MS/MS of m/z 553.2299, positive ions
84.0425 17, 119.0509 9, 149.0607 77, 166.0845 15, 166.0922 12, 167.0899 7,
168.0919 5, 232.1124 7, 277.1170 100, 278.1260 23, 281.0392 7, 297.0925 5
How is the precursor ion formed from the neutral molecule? [2M+H]+. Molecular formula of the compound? C14H16N2O4. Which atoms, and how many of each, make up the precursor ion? C28H33N4O8+. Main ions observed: 277.1170 C14H17N2O4+; 149.0607 C9H9O2+; 84.0425 C4H6NO+. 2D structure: O=C1CCC(C(=O)NCCc2ccc3c(c2)OCO3)N1. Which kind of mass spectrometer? Bruker timsTOF Pro 2. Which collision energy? 40 eV. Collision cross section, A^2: 221.8.
